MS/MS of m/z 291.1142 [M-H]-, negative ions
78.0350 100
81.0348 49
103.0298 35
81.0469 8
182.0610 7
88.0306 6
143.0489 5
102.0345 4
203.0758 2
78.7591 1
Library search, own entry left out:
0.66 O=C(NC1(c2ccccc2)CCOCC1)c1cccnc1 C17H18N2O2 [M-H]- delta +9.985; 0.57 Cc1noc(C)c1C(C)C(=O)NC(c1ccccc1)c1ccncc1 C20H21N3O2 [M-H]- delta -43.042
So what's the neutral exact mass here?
292.1212
Which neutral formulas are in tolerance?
C18H16N2O2 (+1.0 ppm), C13H17ClN6 (+4.0 ppm), C10H21ClN6S (-7.6 ppm), C13H22FO4P (-8.5 ppm); 30 CHNOPSFCl formulas within 10 ppm
Molecular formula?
C18H16N2O2
Annotated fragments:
103.0298 C6H3N2-; 81.0348 C5H5O-; 78.0350 C5H4N-
Rings/DBs:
12
Identify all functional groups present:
amide; benzene ring; pyridine; furan
State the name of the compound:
5-methyl-N-[phenyl(pyridin-3-yl)methyl]furan-3-carboxamide
Resolved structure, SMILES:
Cc1cc(C(=O)NC(c2ccccc2)c2cccnc2)co1
Which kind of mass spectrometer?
Bruker timsTOF Pro 2
Collision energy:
60 eV
CCS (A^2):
175.3
